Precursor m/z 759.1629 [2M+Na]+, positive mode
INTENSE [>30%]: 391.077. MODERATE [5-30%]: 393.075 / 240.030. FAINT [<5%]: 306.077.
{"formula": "C16H20N2O4S2", "fragments": "306.077 C13H17NNaO4S+; 240.030 C8H11NNaO4S+", "rdbe": "8", "smiles": "COc1cc(OC)cc(S(=O)(=O)NC2(c3nccs3)CCCC2)c1", "name": "3,5-dimethoxy-N-[1-(1,3-thiazol-2-yl)cyclopentyl]benzene-1-sulfonamide", "instrument": "Bruker timsTOF Pro 2", "collision_energy": "20/40/60 eV combined", "ccs": "264.5"}
